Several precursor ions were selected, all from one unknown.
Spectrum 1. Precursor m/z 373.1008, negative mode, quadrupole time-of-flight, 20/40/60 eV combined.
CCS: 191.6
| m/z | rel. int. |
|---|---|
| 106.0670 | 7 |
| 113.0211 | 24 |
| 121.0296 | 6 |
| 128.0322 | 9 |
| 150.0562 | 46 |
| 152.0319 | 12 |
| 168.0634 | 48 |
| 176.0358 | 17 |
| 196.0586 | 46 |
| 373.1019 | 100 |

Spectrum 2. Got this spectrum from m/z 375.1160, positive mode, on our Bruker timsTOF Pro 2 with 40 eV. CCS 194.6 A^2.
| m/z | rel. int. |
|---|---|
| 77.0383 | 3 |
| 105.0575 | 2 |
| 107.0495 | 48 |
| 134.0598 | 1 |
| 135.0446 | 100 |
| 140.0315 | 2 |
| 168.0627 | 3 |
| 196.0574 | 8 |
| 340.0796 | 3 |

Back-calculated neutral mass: 374.1081 from 373.1008 as [M-H]-; 374.1087 from 375.1160 as [M+H]+.
State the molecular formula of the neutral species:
C19H16F2N2O4
Can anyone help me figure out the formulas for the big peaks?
from the [M+H]+ precursor, 340.0796 C19H12F2NO3+; 196.0574 C10H8F2NO+; 168.0627 C9H8F2N+; 135.0446 C8H7O2+; 107.0495 C7H7O+
In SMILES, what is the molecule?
O=C(O)c1ccc(CNC(=O)C2CCN(c3ccc(F)c(F)c3)C2=O)cc1
Library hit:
4-({[1-(3,4-difluorophenyl)-2-oxopyrrolidin-3-yl]formamido}methyl)benzoic acid
